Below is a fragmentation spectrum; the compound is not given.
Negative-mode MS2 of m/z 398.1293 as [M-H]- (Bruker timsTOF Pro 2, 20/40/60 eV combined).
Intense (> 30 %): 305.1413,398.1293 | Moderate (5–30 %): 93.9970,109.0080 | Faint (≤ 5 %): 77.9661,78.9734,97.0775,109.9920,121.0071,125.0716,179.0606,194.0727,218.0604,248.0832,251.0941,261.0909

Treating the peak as [M-H]- leaves a neutral of 398.1293 + 1.0073 = 399.1366 Da.
For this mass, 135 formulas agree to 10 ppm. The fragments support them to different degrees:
C10H23FN9O3PS -0.1 ppm, 100%
C19H21N5O3S +0.2 ppm, 100%
C11H22F5N5O3S +0.6 ppm, 100%
C11H25N7O5S2 +1.8 ppm, 100%
C13H22N9O2PS +2.8 ppm, 100%
C19H21N5O3S and C11H25N7O5S2 explain the fragments about equally well. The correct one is C19H21N5O3S (+0.2 ppm, RDBE 12).
Annotated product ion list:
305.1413 C18H17N4O-, loss of CH3NO2S
194.0727 C12H8N3-, loss of C7H12N2O3S
121.0071 C2H5N2O2S-, loss of C17H15N3O
109.0080 CH5N2O2S-, loss of C18H15N3O
93.9970 CH4NO2S-, loss of C18H16N4O
Name: N-methyl-4-[3-(6-phenylpyridin-3-yl)-1,2,4-oxadiazol-5-yl]piperidine-1-sulfonamide; Formula: C19H21N5O3S; SMILES: C1CC(c2nc(-c3ccc(-c4ccccc4)nc3)no2)CCN1S(=O)(=O)NC
